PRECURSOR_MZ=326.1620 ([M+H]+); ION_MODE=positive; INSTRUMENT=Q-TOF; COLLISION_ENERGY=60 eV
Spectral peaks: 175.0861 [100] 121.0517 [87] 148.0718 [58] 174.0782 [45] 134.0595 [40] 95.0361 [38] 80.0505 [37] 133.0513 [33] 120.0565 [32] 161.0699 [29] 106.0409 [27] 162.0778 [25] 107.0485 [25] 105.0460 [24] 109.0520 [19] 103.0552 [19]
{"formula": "C17H19N5O2", "smiles": "O1CCN(c2cc(COC)nc3ncnn23)CC1c1ccccc1"}
